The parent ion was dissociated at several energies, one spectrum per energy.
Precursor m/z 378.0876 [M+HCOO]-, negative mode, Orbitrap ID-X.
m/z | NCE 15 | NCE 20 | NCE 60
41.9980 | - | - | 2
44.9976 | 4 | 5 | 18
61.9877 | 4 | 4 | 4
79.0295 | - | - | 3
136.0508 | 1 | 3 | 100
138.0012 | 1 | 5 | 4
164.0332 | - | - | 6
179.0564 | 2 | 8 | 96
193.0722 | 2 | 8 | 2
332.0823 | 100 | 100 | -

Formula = C14H15N5O3S
Smiles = Cn1c(=O)c2c(ncn2CC(=O)NCc2ccsc2)n(C)c1=O
